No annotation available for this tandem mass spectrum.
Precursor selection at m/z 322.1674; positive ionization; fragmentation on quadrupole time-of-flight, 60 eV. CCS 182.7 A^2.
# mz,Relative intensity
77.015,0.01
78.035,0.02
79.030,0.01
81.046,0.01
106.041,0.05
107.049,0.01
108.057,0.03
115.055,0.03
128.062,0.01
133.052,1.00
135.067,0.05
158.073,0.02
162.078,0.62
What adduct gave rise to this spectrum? [M+H]+. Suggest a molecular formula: C18H19N5O. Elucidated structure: COc1cccc(C2=CCN(c3ncnc4c3cnn4C)CC2)c1.
